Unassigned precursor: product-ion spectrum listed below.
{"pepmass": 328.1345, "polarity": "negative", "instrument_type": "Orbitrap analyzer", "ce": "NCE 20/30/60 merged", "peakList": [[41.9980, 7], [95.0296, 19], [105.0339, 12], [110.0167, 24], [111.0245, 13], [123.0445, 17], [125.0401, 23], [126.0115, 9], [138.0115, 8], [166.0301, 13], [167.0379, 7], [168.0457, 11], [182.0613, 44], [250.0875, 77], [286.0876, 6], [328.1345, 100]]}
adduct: [M-H]-
formula: C19H20FNO3
name: N-(2-cyclopropyl-2-hydroxy-2-phenylethyl)-3-fluoro-4-methoxybenzamide
smiles: COc1ccc(C(=O)NCC(O)(c2ccccc2)C2CC2)cc1F
